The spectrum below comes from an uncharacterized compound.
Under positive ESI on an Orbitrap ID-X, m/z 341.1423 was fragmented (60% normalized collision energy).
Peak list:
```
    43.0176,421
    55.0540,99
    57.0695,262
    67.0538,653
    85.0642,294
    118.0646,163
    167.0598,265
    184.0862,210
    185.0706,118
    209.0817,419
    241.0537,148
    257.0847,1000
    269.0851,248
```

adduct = [M+H]+
neutral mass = 340.1358
formula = C18H20N4OS
smiles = CSc1nc(NCC2CCCO2)c(C#N)c(-c2ccc(C)cc2)n1
